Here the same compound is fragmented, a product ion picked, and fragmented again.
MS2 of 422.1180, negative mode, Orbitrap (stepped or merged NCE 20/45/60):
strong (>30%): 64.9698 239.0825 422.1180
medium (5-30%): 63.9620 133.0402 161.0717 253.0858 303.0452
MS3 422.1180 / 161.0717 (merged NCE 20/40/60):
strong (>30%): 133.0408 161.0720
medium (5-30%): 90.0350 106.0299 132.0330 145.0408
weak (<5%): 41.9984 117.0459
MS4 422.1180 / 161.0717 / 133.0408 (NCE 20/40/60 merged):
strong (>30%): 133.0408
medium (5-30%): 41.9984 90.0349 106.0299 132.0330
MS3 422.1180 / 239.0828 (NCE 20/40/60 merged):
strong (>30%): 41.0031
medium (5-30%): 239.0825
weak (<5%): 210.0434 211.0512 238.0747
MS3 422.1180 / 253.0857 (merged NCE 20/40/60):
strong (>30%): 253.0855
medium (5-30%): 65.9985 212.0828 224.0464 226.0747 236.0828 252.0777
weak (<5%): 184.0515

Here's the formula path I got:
C22H20N3O4S-, minus C8H9NO2S gives C14H11N2O2-
Question: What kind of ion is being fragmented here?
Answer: [M-H]-
Question: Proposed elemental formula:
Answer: C22H21N3O4S
Question: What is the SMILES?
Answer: CCN1C(=O)c2cc(S(=O)(=O)NCc3cccc(C)c3)ccc2Oc2cccnc21
